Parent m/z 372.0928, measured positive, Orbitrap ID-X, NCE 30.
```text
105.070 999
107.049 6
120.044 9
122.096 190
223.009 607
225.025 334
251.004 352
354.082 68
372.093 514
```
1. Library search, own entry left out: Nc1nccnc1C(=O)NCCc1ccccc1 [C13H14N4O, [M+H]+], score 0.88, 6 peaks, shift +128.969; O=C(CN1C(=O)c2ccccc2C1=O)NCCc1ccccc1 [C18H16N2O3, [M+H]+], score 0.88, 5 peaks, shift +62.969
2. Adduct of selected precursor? [M+H]+
3. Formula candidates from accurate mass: C17H14FN5O2S (+0.8 ppm), C19H18ClN3OS (-1.0 ppm), C12H18FNO11 (-2.3 ppm); 64 CHNOPSFCl formulas within 5 ppm
4. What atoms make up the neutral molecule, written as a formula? C19H18ClN3OS
5. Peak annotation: 251.004 C11H8ClN2OS+, 225.025 C10H10ClN2S+, 223.009 C10H8ClN2S+, 122.096 C8H12N+, 105.070 C8H9+
6. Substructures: amide; aniline nitrogen; benzene ring; thiazole; aryl chloride
7. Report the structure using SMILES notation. O=C(Cc1csc(Nc2cccc(Cl)c2)n1)NCCc1ccccc1
